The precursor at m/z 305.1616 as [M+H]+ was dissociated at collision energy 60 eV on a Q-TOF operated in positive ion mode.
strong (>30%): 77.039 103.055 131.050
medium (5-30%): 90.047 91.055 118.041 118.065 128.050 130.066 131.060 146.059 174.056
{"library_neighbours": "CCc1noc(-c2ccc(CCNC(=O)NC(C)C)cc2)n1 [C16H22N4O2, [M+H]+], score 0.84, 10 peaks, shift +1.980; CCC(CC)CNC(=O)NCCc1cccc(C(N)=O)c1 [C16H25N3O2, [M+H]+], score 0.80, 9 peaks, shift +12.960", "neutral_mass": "304.1535", "formula": "C15H20N4O3", "precursor_ion": "C15H21N4O3+", "groups": "alcohol, urea, benzene ring", "smiles": "CCc1noc(-c2ccc(CCNC(=O)NCCO)cc2)n1", "name": "1-{2-[4-(3-ethyl-1,2,4-oxadiazol-5-yl)phenyl]ethyl}-3-(2-hydroxyethyl)urea"}
